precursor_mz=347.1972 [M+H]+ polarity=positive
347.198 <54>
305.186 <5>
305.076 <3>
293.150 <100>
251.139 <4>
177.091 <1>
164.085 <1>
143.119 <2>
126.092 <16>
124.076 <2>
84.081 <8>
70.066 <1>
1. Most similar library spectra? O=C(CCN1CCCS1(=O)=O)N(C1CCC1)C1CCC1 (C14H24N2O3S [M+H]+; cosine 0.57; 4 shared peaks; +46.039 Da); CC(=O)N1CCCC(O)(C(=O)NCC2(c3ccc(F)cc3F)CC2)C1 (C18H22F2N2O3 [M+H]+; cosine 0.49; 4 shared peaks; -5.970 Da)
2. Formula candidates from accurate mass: C19H26N2O4 (+1.9 ppm), C16H30N2O4S (-7.8 ppm), C14H24F2N6O2 (-8.5 ppm), C15H22N8O2 (+9.7 ppm); 38 CHNOPSFCl formulas within 10 ppm
3. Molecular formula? C19H26N2O4
4. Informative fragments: 84.081 = tetrahydropyridinium (piperidine type)
5. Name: N-(1-acetylpiperidin-4-yl)-2-[4-(cyclopropylmethoxy)phenoxy]acetamide
6. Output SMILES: CC(=O)N1CCC(NC(=O)COc2ccc(OCC3CC3)cc2)CC1
7. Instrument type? Bruker timsTOF Pro 2
8. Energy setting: 20 eV
9. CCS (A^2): 180.4
